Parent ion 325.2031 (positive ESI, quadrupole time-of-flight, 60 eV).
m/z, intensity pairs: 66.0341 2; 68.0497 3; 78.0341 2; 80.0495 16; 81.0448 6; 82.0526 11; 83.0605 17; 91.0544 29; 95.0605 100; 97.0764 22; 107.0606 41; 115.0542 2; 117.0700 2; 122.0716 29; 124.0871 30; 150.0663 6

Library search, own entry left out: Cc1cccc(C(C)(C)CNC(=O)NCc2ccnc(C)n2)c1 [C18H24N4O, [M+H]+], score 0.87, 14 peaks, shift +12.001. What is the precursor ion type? [M+H]+. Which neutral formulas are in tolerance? C16H33FOS2 (+0.4 ppm), C19H24N4O (+2.5 ppm), C17H29N2O2P (-2.6 ppm), C18H28O5 (+6.6 ppm), C17H34Cl2O (-8.8 ppm); 24 CHNOPSFCl formulas within 10 ppm. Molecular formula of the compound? C19H24N4O. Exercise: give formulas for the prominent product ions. 124.0871 C6H10N3+, 107.0606 C6H7N2+, 95.0605 C5H7N2+. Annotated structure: Cc1nccc(CNC(=O)NC2CCC(c3ccccc3)CC2)n1. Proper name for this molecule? 3-[(2-methylpyrimidin-4-yl)methyl]-1-(4-phenylcyclohexyl)urea.
